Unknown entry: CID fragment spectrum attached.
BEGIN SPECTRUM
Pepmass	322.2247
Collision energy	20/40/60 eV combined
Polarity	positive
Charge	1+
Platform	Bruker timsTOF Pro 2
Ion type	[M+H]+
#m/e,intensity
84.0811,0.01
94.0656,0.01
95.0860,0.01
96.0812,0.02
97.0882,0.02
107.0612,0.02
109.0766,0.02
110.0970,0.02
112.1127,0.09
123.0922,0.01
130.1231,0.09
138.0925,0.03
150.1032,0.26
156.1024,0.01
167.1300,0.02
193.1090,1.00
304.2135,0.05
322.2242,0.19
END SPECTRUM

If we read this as [M+H]+, the neutral should be 322.2247 - 1.0073 = 321.2174 Da.
10 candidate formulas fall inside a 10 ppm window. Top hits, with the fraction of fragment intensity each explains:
C16H27N5O2 +3.0 ppm, 100%
C16H35NOS2 +4.4 ppm, 74%
C11H28ClN9 +5.6 ppm, 74%
C15H31NO6 +7.1 ppm, 74%
C21H27N3 -9.6 ppm, 30%
Evidence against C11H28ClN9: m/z 304.2135 is matched only by C16H26N5O+ from C16H27N5O2.
Final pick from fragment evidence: C16H27N5O2, at +3.0 ppm, RDBE 6.
The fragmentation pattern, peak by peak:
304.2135 C16H26N5O+, loss of water (H2O)
193.1090 C9H13N4O+, loss of C7H15NO
150.1032 C8H12N3+, loss of C8H16N2O2
130.1231 C7H16NO+, loss of C9H12N4O
112.1127 C7H14N+, loss of C9H14N4O2
Proposed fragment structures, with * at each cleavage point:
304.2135 *C(C)(C)C1CCCN1C(=O)NCc1cc(C)nc(N(C)C)n1
193.1090 *C(=O)NCc1cc(C)nc(N(C)C)n1
150.1032 *Cc1cc(C)nc(N(C)C)n1
130.1231 *N1CCCC1C(C)(C)O
Note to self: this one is CN(C)c1nc(C)cc(CNC(=O)N2CCCC2C(C)(C)O)n1, C16H27N5O2.
